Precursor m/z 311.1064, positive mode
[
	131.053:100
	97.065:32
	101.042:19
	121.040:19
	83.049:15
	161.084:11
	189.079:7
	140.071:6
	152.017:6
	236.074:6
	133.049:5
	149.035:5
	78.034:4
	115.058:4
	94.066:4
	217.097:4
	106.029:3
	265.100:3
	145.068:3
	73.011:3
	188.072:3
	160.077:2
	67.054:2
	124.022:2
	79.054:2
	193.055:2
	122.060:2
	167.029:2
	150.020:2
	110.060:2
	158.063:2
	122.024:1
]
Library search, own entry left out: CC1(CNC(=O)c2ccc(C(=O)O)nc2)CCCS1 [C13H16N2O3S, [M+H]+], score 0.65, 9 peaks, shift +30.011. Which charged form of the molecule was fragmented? [M+H]+. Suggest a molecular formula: C14H18N2O4S. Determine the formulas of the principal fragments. 236.074 C12H14NO2S+, 152.017 C7H6NOS+, 140.071 C7H10NO2+, 131.053 C6H11OS+, 121.040 C6H5N2O+, 101.042 C5H9S+, 97.065 C6H9O+, 83.049 C5H7O+. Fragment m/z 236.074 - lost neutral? C2H5NO2. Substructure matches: carboxylic acid; amide; thioether; pyridine. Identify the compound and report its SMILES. CSC1(CNC(=O)c2ccc(C(=O)O)nc2)CCOCC1. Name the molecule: 5-({[4-(methylsulfanyl)oxan-4-yl]methyl}carbamoyl)pyridine-2-carboxylic acid. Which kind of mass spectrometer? Bruker timsTOF Pro 2. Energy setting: 40 eV. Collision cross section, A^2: 179.7.
